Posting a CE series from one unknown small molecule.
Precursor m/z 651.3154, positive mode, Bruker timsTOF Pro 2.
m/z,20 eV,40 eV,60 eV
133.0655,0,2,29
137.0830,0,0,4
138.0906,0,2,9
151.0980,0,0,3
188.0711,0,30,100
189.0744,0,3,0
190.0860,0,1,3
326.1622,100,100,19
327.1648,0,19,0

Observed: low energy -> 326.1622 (C17H20N5O2+) base peak; high energy -> 188.0711 (C11H10NO2+) base peak.
{"adduct": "[2M+H]+", "fragments": "326.1622 C17H20N5O2+, 188.0711 C11H10NO2+", "formula": "C17H19N5O2", "smiles": "COc1ccc(-c2cnc(CN3CCn4c(C)nnc4C3)o2)cc1"}
